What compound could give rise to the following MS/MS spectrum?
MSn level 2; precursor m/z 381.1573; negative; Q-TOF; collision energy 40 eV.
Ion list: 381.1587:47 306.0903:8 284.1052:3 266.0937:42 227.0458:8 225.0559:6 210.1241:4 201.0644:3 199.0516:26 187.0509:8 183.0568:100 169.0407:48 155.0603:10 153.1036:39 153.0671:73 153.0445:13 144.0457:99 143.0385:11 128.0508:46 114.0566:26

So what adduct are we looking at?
[M-H]-
Elemental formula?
C20H22N4O4
Deduced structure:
O=C(NCC(=O)N1CCCC1C(=O)NC1CC1)c1cnc2ccccc2c1O
